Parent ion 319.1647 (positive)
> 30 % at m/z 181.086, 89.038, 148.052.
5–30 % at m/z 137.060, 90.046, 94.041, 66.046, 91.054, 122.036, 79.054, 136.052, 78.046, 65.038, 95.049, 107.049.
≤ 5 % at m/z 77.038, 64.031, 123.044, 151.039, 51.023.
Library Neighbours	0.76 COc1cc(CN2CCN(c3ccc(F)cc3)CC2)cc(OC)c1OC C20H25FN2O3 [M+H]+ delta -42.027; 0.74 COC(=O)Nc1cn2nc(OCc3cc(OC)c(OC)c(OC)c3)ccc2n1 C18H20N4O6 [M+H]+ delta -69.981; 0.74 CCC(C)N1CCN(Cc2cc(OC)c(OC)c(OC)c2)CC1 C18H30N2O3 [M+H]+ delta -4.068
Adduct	[M+H]+
Neutral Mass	318.1580
Formula	C17H22N2O4
Fragments	181.086 C10H13O3+, 148.052 C9H8O2+, 89.038 C7H5+
Smiles	COc1cc(CNCCOc2ccccn2)cc(OC)c1OC
Instrument	Orbitrap ID-X, MSn scans merged into one pseudo-MS2
Collision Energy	stepped or merged NCE 15/20/40/60
